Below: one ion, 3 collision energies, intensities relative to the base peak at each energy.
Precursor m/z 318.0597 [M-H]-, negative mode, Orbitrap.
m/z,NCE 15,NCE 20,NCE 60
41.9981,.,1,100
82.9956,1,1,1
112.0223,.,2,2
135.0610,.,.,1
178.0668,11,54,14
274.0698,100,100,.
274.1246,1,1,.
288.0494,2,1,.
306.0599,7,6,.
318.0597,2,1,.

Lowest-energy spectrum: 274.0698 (C15H13FNOS-) on top. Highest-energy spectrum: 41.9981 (CNO-) on top.
1. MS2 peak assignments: 274.0698 C15H13FNOS-, 178.0668 C10H9FNO-, 41.9981 CNO-
2. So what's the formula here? C16H14FNO3S
3. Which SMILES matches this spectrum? c1cc(C(=O)O)sc1CNC(=O)C1CC1c1ccc(F)cc1
